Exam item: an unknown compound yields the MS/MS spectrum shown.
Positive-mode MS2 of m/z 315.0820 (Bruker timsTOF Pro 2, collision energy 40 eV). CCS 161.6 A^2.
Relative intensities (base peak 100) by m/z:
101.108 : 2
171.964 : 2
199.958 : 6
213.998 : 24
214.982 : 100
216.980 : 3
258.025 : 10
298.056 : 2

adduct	[M+H]+
formula	C12H19BrN4O
smiles	CC(C)c1n[nH]c(C(=O)N2CCNCC2C)c1Br
